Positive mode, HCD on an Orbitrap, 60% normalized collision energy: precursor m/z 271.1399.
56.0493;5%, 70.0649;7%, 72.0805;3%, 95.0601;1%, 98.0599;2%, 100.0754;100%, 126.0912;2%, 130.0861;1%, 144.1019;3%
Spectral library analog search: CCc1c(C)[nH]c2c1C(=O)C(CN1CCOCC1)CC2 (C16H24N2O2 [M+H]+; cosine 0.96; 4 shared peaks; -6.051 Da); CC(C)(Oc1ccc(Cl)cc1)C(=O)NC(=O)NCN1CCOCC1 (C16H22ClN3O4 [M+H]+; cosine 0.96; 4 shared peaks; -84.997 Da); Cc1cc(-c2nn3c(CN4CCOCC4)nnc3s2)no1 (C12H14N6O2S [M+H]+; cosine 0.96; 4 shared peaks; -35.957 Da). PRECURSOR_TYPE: [M+H]+. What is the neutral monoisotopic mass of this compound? 270.1328. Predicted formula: C11H18N4O4. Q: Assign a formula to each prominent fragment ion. 100.0754 C5H10NO+, 70.0649 C4H8N+, 56.0493 C3H6N+.
